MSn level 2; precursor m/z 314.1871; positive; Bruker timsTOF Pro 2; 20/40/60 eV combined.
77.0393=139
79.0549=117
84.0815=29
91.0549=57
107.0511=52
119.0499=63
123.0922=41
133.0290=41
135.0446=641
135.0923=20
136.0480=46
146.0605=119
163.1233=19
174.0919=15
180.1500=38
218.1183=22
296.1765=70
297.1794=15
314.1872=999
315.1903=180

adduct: [M+H]+
neutral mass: 313.1790
formula: C18H23N3O2
smiles: c1ccc(C(=O)O)c(CN2CCC(c3cnn(CC)c3)CC2)c1
